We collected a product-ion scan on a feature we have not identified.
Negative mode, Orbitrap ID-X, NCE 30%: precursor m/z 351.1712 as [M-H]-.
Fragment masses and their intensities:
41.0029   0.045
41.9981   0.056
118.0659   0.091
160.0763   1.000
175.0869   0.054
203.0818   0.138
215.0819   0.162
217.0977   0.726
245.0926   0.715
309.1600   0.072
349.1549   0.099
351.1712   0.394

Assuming [M-H]-, subtracting the adduct gives 351.1712 + 1.0073 = 352.1785 Da for the neutral.
A 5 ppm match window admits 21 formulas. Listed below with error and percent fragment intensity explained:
C21H24N2O3 -0.6 ppm, 100%
C15H25N6O2P +2.3 ppm, 74%
C14H24N8OS -2.6 ppm, 90%
C18H25FN2O4 -3.9 ppm, 98%
Rather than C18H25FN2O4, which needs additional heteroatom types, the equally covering C21H24N2O3 is selected (-0.6 ppm, RDBE 11).
Explained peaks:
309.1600 C19H21N2O2-, loss of ketene (C2H2O)
245.0926 C13H13N2O3-, loss of C8H10
217.0977 C12H13N2O2-, loss of C9H10O
215.0819 C12H11N2O2-, loss of C9H12O
203.0818 C11H11N2O2-, loss of C10H12O
160.0763 C10H10NO-, loss of C11H13NO2
118.0659 C8H8N-, loss of C13H15NO3
Fragments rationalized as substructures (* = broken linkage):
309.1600 *N1CCc2cc(C(=O)NCC(O)c3cc(C)cc(C)c3)ccc21
245.0926 *C(O)CNC(=O)c1ccc2c(c1)CCN2C(C)=O
217.0977 *CNC(=O)c1ccc2c(c1)CCN2C(C)=O
215.0819 *CNC(=O)c1ccc2c(c1)CCN2C(C)=O
Everything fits CC(=O)N1CCc2cc(C(=O)NCC(O)c3cc(C)cc(C)c3)ccc21, a C21H24N2O3 molecule.
